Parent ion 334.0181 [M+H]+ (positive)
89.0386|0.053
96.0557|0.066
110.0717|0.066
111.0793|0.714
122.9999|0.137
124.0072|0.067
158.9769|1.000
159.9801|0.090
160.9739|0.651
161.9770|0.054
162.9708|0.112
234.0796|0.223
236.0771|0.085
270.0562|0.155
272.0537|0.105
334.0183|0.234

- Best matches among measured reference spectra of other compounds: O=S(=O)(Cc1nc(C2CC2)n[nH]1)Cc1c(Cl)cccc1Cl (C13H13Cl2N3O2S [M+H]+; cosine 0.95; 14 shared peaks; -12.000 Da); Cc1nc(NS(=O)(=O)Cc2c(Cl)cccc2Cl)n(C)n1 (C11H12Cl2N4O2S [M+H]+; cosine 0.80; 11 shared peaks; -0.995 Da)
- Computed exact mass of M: 333.0106
- Candidate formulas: C12H13Cl2N3O2S (+0.8 ppm), C11H7F3N3O4P (-5.4 ppm), C10H12Cl2F3N3S (+8.2 ppm), C11H4FN7O3S (+8.4 ppm), C9H6F3N7S2 (+9.0 ppm); 91 CHNOPSFCl formulas within 10 ppm
- Neutral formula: C12H13Cl2N3O2S
- Output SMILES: n1c(CS(=O)(=O)Cc2c(Cl)cccc2Cl)n[nH]c1CC
- Name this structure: 3-{[(2,6-dichlorophenyl)methanesulfonyl]methyl}-5-ethyl-1H-1,2,4-triazole
- Instrument: Bruker timsTOF Pro 2
- Collision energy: 20/40/60 eV combined
- CCS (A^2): 170.3
